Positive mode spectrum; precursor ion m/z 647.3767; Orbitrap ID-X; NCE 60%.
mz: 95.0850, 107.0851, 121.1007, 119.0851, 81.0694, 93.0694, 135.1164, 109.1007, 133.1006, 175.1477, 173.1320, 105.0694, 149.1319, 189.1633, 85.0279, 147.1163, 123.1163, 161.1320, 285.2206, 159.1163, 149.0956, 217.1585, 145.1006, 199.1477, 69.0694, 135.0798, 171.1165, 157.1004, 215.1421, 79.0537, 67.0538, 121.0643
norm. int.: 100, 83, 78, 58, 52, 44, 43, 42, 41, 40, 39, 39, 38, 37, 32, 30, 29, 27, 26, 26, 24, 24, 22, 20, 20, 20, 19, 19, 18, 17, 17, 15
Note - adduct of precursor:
[M+H]+
Neutral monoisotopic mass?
646.3717
Anyone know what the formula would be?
C36H54O10
Sum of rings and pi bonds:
10
Does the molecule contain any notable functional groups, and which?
carboxylic acid, ketone, alcohol, glycoside
Top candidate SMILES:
CC1(C(=O)O)CCC2(C)CCC3(C)C(=CC(=O)C4C5(C)CCC(OC6OC(C(=O)O)C(O)C(O)C6O)C(C)(C)C5CCC43C)C2C1
Common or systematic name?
Monoglucuronylglycyrrhetinic acid
Typical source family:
Fabaceae
